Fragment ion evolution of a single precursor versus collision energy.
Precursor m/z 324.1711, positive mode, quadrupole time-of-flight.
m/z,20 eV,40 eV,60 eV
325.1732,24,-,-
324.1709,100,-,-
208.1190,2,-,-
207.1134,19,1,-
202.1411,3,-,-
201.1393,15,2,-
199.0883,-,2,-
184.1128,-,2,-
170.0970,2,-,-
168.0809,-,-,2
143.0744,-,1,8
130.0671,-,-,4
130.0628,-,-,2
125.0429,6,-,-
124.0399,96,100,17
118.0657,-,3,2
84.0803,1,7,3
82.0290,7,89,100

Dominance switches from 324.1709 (C19H22N3O2+) to 82.0290 (C4H4NO+) across the collision energy range.
Which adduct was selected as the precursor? [M+H]+. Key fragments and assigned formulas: 207.1134 C11H15N2O2+, 201.1393 C13H17N2+, 124.0399 C6H6NO2+, 82.0290 C4H4NO+. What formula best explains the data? C19H21N3O2. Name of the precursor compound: 3-[1-(3,5-dimethyl-1,2-oxazole-4-carbonyl)piperidin-4-yl]-1H-indole. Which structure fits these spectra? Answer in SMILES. Cc1noc(C)c1C(=O)N1CCC(c2c[nH]c3ccccc23)CC1.
